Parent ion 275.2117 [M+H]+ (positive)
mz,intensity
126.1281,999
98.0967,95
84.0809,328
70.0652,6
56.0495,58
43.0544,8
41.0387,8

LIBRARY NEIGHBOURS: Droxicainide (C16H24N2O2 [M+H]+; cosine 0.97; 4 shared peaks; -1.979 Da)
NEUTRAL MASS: 274.2045
FORMULA: C17H26N2O
CLASS: Carboxylic acids and derivatives / Amino acids, peptides, and analogues
NAME: Ropivacaine
SMILES: CCCN1CCCCC1C(=O)Nc1c(C)cccc1C
INSTRUMENT: Orbitrap ID-X
COLLISION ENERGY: NCE 60
